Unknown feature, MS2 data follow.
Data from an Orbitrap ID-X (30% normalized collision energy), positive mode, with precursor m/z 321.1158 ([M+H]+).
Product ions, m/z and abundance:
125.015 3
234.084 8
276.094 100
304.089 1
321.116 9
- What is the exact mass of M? 320.1085
- Elemental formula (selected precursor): C15H15F2N4O2+
- MS2 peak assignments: 276.094 C14H12F2N3O+; 234.084 C12H10F2N3+
- Top-ranked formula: C15H14F2N4O2
- How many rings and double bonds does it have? 10
- Structure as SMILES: NC(=O)C1CN(c2ccc(-c3c(F)cccc3F)nn2)CCO1
